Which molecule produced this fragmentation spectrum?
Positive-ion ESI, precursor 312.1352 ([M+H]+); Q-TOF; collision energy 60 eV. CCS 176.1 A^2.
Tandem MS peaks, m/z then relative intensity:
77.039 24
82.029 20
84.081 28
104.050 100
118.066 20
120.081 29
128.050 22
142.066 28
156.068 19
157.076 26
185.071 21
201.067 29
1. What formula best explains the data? C17H17N3O3
2. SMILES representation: O=C(O)C1CCCCN1C(=O)c1cnc(-c2ccccc2)nc1
3. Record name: (2R)-1-(2-phenylpyrimidine-5-carbonyl)piperidine-2-carboxylic acid
